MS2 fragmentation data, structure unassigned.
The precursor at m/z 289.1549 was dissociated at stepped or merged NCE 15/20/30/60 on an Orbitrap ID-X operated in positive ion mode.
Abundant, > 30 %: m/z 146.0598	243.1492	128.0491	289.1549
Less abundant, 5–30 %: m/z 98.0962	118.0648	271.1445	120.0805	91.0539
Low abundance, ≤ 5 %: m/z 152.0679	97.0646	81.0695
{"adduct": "[M+H]+", "neutral_mass": "288.1474", "formula": "C16H20N2O3", "rdbe": "8", "smiles": "O=C(NC1(C(=O)O)CCCCC1)N1CCc2ccccc21"}
